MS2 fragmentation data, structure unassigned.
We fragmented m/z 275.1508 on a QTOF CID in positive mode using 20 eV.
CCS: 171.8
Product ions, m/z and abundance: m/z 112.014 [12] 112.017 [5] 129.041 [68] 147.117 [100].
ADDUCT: [M+H]+
NEUTRAL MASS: 274.1430
PRECURSOR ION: C14H19N4O2+
FRAGMENTS: 147.117 C11H15+; 129.041 C3H5N4O2+; 112.014 C3H2N3O2+
FORMULA: C14H18N4O2
RDBE: 8
GROUPS: amide, benzene ring
SMILES: CC(C)c1ccc(C(C)NC(=O)c2nc(=O)[nH][nH]2)cc1
NAME: 5-oxo-N-{1-[4-(propan-2-yl)phenyl]ethyl}-2,5-dihydro-1H-1,2,4-triazole-3-carboxamide
